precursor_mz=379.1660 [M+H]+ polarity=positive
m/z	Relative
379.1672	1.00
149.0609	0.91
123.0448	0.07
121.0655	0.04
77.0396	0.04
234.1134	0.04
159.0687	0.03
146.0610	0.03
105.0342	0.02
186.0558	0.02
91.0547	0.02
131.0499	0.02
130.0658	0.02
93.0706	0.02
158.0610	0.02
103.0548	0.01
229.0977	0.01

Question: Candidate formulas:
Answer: C22H22N2O4 (+2.0 ppm), C13H27N6O3PS (-4.2 ppm), C17H23ClN6O2 (+4.3 ppm), C14H23FN4O7 (+9.6 ppm); 99 CHNOPSFCl formulas within 10 ppm
Question: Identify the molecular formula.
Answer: C22H22N2O4
Question: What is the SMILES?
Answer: CCN(Cc1ccc2c(c1)OCCO2)C(=O)Cn1ccc(=O)c2ccccc21
Question: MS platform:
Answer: Bruker timsTOF Pro 2
Question: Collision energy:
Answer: 20/40/60 eV combined
Question: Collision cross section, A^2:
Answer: 189.8
